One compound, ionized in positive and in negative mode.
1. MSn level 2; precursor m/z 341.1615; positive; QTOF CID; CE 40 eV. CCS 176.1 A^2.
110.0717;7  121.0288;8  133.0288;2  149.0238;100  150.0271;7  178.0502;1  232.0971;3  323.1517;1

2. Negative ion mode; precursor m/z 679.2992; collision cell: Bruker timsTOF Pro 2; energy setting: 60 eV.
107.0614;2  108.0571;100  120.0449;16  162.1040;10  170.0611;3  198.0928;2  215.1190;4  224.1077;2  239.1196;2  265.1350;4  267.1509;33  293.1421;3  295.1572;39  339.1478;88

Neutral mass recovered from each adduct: 340.1542 from 341.1615 as [M+H]+; 340.1532 from 679.2992 as [2M-H]-.
1. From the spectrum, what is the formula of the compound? C18H20N4O3
2. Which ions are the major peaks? from the [M+H]+ precursor, 232.0971 C13H14NO3+, 149.0238 C8H5O3+, 121.0288 C7H5O2+, 110.0717 C5H8N3+
3. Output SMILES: CN(c1cccnn1)C1CCN(C(=O)c2cccc(C(=O)O)c2)CC1
4. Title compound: 3-{4-[methyl(pyridazin-3-yl)amino]piperidine-1-carbonyl}benzoic acid
